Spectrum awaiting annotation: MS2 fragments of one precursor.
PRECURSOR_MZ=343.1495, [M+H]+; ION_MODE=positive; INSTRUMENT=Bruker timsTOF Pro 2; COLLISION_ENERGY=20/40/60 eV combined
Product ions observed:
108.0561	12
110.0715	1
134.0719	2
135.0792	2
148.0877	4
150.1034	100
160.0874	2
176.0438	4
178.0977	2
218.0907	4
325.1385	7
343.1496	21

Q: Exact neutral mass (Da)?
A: 342.1416
Q: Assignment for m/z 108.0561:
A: C5H6N3+
Q: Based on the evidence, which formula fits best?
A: C14H17F3N6O
Q: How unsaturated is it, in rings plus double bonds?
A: 8
Q: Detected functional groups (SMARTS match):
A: lactam, aniline nitrogen, pyrazole, trifluoromethyl
Q: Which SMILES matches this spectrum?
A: Cn1ccc(N2CCCC(Nc3ccn(CC(F)(F)F)n3)C2=O)n1
